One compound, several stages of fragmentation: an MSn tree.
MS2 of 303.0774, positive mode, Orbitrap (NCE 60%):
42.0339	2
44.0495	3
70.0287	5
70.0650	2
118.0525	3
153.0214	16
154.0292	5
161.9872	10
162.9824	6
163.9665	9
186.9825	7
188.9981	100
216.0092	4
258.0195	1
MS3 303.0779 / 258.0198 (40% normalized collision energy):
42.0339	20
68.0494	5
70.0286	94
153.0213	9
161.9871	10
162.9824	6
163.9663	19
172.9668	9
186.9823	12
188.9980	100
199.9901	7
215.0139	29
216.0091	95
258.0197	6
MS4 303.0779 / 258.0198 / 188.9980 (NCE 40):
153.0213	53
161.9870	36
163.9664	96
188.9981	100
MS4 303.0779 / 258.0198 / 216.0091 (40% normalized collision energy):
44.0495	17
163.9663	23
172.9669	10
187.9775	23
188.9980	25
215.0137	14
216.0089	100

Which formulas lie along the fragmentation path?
C12H17Cl2N4O+, minus C2H7N gives C10H10Cl2N3O+, minus C3H3NO gives C7H7Cl2N2+
C12H17Cl2N4O+, minus C2H7N gives C10H10Cl2N3O+, minus C2H2O gives C8H8Cl2N3+
1. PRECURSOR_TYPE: [M+H]+
2. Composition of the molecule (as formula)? C12H16Cl2N4O
3. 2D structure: CCNC(=O)N1CCN(c2ncc(Cl)cc2Cl)CC1
